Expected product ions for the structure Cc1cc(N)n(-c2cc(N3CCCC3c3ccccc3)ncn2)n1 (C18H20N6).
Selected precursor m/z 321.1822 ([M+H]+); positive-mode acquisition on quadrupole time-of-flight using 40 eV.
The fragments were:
91.0548 [22] [C7H7+]
98.0718 [10] [C4H8N3+]
123.0672 [12]
129.0706 [9] [C10H9+]
131.0862 [62] [C10H11+]
148.0758 [8]
161.0827 [9] [C8H9N4+]
163.0884 [10]
175.0866 [11] [C8H9N5+]
176.0938 [14] [C8H10N5+]
191.1043 [9] [C8H11N6+]
203.1052 [35] [C9H11N6+]
204.1121 [28] [C9H12N6+]
211.0985 [10] [C12H11N4+]
321.1831 [100] [C18H21N6+]
CCS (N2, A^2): 173.2
